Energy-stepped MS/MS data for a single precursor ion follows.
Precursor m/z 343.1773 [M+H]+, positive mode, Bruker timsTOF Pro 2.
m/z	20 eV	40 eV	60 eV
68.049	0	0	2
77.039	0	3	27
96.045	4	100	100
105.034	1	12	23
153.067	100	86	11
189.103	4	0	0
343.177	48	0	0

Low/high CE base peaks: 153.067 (C7H9N2O2+) / 96.045 (C5H6NO+).
{"formula": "C18H22N4O3", "smiles": "Cn1cc(CN(C(=O)c2ccccc2)C2CCNC2)c(=O)n(C)c1=O"}
